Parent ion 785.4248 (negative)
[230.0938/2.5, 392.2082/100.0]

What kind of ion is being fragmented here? [2M-H]-. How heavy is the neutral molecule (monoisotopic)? 393.2165. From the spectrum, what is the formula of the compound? C22H27N5O2. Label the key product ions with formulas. 392.2082 C22H26N5O2-. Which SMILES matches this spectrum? Cc1nc2c(c(C)c1CCC(=O)N1CCC(Nc3ccccc3)C1)c(=O)[nH]n2C. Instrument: Bruker timsTOF Pro 2. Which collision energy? stepped 20/40/60 eV. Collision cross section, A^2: 273.2.
